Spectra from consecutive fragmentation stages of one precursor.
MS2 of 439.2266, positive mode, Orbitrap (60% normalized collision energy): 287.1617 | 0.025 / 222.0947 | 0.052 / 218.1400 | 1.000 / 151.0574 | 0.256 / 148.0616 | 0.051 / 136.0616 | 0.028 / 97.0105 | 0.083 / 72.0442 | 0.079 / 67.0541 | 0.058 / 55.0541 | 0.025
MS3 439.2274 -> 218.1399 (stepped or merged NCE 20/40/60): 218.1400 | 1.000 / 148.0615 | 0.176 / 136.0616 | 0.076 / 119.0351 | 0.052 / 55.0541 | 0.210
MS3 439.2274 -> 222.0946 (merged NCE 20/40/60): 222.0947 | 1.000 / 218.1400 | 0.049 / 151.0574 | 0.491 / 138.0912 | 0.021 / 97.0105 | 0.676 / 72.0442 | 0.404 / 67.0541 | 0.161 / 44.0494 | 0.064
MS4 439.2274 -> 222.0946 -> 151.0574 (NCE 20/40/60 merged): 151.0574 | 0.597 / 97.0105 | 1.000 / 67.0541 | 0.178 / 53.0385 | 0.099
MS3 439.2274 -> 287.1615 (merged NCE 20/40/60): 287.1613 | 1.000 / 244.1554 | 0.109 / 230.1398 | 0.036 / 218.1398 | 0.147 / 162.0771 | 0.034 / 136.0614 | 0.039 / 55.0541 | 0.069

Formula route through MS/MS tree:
C23H31N6OS+ -(C12H15NOS)-> C11H16N5+
C23H31N6OS+ -(C11H15N5)-> C12H16NOS+ -(C3H5NO)-> C9H11S+
C23H31N6OS+ -(C9H12S)-> C14H19N6O+
Which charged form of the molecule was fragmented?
[M+H]+
Which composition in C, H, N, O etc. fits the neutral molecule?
C23H30N6OS
Structure, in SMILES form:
c1nc(N2CCCCCC2)c2cnn(CCNC(=O)C3(c4cccs4)CCCC3)c2n1
